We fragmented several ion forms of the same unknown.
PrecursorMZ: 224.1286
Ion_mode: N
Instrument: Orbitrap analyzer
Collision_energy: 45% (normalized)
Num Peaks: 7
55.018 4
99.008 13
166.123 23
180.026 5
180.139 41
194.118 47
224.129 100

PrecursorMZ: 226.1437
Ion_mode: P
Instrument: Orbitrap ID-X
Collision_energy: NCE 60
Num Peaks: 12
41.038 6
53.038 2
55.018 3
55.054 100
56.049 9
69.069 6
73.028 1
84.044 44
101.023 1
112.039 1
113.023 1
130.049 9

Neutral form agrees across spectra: 225.1359 from 224.1286 as [M-H]-, 225.1364 from 226.1437 as [M+H]+.
formula	C12H19NO3
fragments	from the [M-H]- precursor, 194.118 C11H16NO2-, 180.139 C11H18NO-, 166.123 C10H16NO-, 99.008 C4H3O3-, 55.018 C3H3O-
name	1-cycloheptyl-5-oxopyrrolidine-3-carboxylic acid
smiles	O=C(O)C1CC(=O)N(C2CCCCCC2)C1
